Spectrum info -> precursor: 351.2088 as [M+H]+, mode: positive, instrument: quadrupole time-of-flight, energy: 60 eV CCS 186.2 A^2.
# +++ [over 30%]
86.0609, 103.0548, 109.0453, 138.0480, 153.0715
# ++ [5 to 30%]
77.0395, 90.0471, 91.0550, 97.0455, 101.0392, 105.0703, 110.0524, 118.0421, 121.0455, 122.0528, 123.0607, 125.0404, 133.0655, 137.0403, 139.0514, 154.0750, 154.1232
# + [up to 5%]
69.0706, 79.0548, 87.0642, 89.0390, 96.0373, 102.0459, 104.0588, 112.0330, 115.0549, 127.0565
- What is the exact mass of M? 350.2006
- Fragmentation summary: 154.1232 C9H16NO+, 153.0715 C9H10FO+, 138.0480 C8H7FO+, 137.0403 C8H6FO+, 123.0607 C8H8F+, 121.0455 C8H6F+, 109.0453 C7H6F+, 86.0609 C4H8NO+
- Give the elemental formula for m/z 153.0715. C9H10FO+
- Which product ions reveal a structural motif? 109.0453 = fluorobenzyl
- Identify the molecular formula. C19H27FN2O3
- What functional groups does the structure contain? amide, methoxy, tertiary amine, benzene ring, morpholine, aryl fluoride
- What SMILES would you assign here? COc1ccc(C(C)NC(=O)C2COCCN2C2CCCC2)cc1F
